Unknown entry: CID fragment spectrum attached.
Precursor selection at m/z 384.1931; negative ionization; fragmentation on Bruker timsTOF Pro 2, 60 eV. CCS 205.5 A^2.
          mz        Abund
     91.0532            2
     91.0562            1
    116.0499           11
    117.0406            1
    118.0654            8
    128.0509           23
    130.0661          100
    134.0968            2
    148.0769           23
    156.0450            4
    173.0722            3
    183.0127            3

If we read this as [M+HCOO]-, the neutral should be 384.1931 - 44.9982 = 339.1949 Da.
formula_candidates=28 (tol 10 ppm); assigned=C20H25N3O2; error=+0.6 ppm; rdbe=10
Taking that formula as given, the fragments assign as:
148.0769 C9H10NO-, loss of C12H16N2O3
130.0661 C9H8N-, loss of C12H18N2O4
128.0509 C9H6N-, loss of C12H20N2O4
118.0654 C8H8N-, loss of C13H18N2O4
116.0499 C8H6N-, loss of C13H20N2O4
Substructures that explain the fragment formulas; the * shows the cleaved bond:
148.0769 *NC1c2ccccc2CC1O
130.0661 *NC1c2ccccc2CC1*
128.0509 *NC1c2ccccc2CC1*
The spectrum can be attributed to 3-[(1R,2S)-2-hydroxy-2,3-dihydro-1H-inden-1-yl]-1-[3-methyl-2-(pyridin-3-yl)butyl]urea, C20H25N3O2, CC(C)C(CNC(=O)NC1c2ccccc2CC1O)c1cccnc1.
